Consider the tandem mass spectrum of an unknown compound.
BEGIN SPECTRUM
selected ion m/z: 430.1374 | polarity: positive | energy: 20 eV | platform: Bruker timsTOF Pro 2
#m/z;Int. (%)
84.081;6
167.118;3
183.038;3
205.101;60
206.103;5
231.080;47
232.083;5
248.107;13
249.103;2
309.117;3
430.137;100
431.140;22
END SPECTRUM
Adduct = [M+H]+
Formula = C19H25ClFN3O3S
Smiles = O=C(NCC1(c2ccc(F)cc2Cl)CC1)N1CCCC(N2CCCS2(=O)=O)C1
